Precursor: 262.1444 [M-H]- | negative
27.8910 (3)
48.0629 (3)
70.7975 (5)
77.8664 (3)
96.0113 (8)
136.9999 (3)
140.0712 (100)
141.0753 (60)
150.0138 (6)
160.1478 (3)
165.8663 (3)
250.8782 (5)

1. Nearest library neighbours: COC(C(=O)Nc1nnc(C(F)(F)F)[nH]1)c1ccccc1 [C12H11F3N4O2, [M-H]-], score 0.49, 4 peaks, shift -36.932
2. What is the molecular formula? C15H21NO3
3. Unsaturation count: 6
4. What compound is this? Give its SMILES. O=C(O)C1CC2CCC1N2C(=O)CC1=CCCCC1
5. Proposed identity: 7-[2-(cyclohex-1-en-1-yl)acetyl]-7-azabicyclo[2.2.1]heptane-2-carboxylic acid
6. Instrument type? Bruker timsTOF Pro 2
7. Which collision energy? 60 eV
8. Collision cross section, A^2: 173.1
